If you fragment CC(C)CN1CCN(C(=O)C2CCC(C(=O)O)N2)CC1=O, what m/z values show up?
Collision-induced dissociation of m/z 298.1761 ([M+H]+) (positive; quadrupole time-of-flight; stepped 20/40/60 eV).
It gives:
>30%	68.0498 114.0552 157.1342 252.1707 298.1760
5-30%	72.0440 86.0966 129.1389
CCS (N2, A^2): 173.6
